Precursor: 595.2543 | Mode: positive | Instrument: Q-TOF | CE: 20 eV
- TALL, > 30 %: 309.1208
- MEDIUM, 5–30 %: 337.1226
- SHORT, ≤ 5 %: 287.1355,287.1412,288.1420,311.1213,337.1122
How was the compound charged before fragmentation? [2M+Na]+. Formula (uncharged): C16H18N2O3. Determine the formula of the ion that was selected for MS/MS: C32H36N4NaO6+. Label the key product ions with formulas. 309.1208 C16H18N2NaO3+.
